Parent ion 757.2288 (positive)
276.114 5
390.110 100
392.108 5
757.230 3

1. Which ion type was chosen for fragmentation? [2M+Na]+
2. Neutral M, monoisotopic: 367.1200
3. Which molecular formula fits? C19H18ClN5O
4. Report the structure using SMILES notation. CN1CCCN(C(=O)c2cn(-c3ccccc3)nn2)c2cc(Cl)ccc21
5. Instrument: Bruker timsTOF Pro 2
6. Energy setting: 20/40/60 eV combined
7. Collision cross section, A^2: 280.0
